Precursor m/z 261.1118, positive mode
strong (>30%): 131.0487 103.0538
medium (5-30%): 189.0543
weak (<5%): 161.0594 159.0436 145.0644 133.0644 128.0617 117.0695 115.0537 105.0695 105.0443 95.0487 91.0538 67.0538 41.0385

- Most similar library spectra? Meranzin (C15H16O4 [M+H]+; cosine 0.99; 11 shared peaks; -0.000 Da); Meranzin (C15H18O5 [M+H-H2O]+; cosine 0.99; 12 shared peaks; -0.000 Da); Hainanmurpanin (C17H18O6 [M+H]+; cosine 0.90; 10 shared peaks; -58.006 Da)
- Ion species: [M+H]+
- What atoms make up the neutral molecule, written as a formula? C15H16O4
- Fragmentation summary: 189.0543 C11H9O3+, 131.0487 C9H7O+, 103.0538 C8H7+
- Which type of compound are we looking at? Coumarins and derivatives
- Predicted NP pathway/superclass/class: Shikimates and Phenylpropanoids; Coumarins; Simple coumarins
- What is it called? Isomeranzin
- Compound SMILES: COc1ccc2ccc(=O)oc2c1CC(=O)C(C)C
- Most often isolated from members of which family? Rutaceae
- Instrument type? Orbitrap ID-X
- Energy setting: NCE 60%
